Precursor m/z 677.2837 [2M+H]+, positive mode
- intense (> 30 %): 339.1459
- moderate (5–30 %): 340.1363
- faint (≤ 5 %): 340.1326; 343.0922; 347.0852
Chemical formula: C18H18N4O3. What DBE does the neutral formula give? 12. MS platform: Bruker timsTOF Pro 2. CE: 20 eV. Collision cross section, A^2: 244.5.
